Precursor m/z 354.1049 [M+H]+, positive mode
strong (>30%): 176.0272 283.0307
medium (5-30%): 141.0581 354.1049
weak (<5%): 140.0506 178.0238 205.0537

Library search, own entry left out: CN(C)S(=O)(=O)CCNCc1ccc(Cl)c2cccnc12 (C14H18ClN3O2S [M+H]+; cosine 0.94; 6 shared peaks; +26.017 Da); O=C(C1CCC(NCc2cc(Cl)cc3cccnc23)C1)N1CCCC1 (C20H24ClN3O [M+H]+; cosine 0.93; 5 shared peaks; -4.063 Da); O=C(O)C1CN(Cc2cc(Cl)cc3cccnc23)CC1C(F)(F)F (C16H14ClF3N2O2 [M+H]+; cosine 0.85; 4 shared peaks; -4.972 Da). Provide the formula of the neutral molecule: C16H20ClN3O2S. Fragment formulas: 283.0307 C12H12ClN2O2S+, 205.0537 C11H10ClN2+, 141.0581 C10H7N+. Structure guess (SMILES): O=S(=O)(CCNCc1ccc(Cl)c2cccnc12)N1CCCC1. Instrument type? Bruker timsTOF Pro 2. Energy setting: stepped 20/40/60 eV. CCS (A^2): 178.4.
